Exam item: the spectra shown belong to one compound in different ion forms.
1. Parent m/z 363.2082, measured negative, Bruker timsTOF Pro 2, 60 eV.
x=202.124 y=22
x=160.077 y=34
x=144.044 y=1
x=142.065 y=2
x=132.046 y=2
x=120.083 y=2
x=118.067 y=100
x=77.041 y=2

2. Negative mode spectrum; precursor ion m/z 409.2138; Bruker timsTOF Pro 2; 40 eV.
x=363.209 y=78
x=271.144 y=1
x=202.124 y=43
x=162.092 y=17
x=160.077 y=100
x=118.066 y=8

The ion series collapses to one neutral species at 364.2155 from 363.2082 as [M-H]-, 364.2156 from 409.2138 as [M+HCOO]-.
- Based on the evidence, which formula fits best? C23H28N2O2
- Peak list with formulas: from the [M+HCOO]- precursor, 363.209 C23H27N2O2-, 202.124 C13H16NO-, 162.092 C10H12NO-, 160.077 C10H10NO-, 118.066 C8H8N-
- Structure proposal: C(=O)(C1CCCC1)N(Cc1ccccc1)C(C)c1cccc(NC(C)=O)c1
